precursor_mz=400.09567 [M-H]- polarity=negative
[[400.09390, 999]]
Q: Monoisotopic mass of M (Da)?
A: 401.1030
Q: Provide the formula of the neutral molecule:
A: C21H20ClNO5
Q: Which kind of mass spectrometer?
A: Orbitrap ID-X
Q: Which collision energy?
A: 20% (normalized)
